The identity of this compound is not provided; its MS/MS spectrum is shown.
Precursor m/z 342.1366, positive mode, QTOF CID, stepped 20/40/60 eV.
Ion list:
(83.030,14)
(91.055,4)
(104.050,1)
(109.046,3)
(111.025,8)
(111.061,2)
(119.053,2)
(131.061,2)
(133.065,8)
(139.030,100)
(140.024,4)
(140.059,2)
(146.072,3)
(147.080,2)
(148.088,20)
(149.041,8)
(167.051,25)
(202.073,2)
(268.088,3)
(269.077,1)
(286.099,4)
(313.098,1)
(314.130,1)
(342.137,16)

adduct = [M+H]+
neutral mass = 341.1288
precursor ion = C17H17FN5O2+
fragments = 167.051 C9H8FO2+; 149.041 C9H6FO+; 133.065 C9H9O+; 111.025 C6H4FO+; 83.030 C5H4F+
diagnostic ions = 109.046 = fluorobenzyl
formula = C17H16FN5O2
rdbe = 12
groups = amide, benzene ring, aryl fluoride
smiles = CCOc1c(F)cccc1C(=O)Nc1ccc(C)c(-n2cnnn2)c1
